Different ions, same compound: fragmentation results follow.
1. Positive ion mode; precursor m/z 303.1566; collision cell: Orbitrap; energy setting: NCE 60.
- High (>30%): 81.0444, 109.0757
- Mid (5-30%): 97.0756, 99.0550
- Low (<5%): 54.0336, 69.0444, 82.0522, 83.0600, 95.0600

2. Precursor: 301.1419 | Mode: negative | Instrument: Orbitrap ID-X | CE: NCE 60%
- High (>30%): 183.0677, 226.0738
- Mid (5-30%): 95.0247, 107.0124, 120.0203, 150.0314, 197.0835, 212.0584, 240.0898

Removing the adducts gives 302.1493 from 303.1566 as [M+H]+; 302.1492 from 301.1419 as [M-H]-.
formula: C14H18N6O2
fragments: from the [M-H]- precursor, 240.0898 C12H10N5O-, 226.0738 C11H8N5O-, 212.0584 C10H6N5O-, 120.0203 C5H2N3O-
smiles: CCn1nccc1CN(CCO)c1ncnc2onc(C)c12
